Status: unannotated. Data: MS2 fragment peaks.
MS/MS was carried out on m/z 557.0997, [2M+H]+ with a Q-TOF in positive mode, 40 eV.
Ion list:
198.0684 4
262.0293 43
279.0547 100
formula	C11H10N4O3S
name	3-(pyridine-3-sulfonamido)pyridine-4-carboxamide
smiles	c1cc(C(N)=O)c(NS(=O)(=O)c2cccnc2)cn1
